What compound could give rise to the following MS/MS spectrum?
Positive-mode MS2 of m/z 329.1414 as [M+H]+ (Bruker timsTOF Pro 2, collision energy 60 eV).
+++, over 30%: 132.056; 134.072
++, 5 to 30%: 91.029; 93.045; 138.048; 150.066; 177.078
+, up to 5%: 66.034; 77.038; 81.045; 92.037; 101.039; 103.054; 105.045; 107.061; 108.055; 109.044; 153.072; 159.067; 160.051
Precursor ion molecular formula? C17H18FN4O2+
Give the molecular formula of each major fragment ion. 177.078 C8H9N4O+; 153.072 C9H10FO+; 134.072 C7H8N3+; 132.056 C7H6N3+; 109.044 C7H6F+; 103.054 C8H7+
Looking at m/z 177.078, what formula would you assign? C8H9N4O+
Which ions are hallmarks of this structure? 109.044 = fluorobenzyl; 77.038 = phenyl
What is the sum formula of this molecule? C17H17FN4O2
Any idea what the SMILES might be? COc1ccc(C(C)NC(=O)c2cnc3[nH]c(C)nc3c2)cc1F
